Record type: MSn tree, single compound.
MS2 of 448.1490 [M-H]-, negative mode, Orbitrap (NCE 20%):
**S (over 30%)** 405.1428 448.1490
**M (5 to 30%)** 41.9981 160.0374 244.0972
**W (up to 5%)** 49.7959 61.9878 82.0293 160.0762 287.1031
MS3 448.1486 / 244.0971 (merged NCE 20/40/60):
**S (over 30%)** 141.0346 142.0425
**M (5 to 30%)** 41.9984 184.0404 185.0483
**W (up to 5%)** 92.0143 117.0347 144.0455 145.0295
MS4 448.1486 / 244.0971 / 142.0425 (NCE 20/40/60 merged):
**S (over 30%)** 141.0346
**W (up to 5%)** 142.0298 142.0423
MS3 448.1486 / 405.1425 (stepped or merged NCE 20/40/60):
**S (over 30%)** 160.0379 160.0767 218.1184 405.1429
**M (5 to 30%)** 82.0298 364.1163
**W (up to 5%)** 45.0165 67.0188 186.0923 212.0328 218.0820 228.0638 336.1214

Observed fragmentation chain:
C22H21F3N3O4-, minus C8H7F3N2O gives C14H14NO3-, minus C4H8NO2 gives C10H6O-
C22H21F3N3O4-, minus CHNO gives C21H20F3N2O3-
{"formula": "C22H22F3N3O4", "smiles": "COCCOc1ccc(C2NC(=O)NC(C)=C2C(=O)Nc2ccccc2C(F)(F)F)cc1"}
